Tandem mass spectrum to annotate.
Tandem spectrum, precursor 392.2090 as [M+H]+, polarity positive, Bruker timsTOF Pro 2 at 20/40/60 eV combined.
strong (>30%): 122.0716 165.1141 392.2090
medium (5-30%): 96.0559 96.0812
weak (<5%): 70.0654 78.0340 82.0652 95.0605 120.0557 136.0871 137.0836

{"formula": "C22H25N5O2", "smiles": "Cc1cccc(Oc2ccc(NC(=O)CN3CCCC(c4nnc[nH]4)C3)cc2)c1"}
